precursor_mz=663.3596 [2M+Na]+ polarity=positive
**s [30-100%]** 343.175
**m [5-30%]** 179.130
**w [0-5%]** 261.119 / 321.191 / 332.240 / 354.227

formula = C16H24N4O3
groups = amide; methoxy; pyrrolidine; pyrimidine
name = 4-[(2S,4R)-4-methoxy-2-(methoxymethyl)pyrrolidine-1-carbonyl]-2-(pyrrolidin-1-yl)pyrimidine
smiles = COCC1CC(OC)CN1C(=O)c1ccnc(N2CCCC2)n1
instrument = Bruker timsTOF Pro 2
collision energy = 60 eV
ccs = 257.7
